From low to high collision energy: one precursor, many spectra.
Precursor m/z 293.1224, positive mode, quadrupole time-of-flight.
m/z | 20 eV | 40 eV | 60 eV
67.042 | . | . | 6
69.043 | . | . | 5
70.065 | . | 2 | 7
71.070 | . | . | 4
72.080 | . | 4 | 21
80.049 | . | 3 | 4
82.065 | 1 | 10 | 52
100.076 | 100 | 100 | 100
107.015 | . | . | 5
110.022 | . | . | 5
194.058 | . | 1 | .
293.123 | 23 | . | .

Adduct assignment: [M+H]+
Determine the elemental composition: C11H15F3N4O2
Which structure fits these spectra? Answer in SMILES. O1CCNC(C(=O)Nc2cnn(CC(F)(F)F)c2)C1C
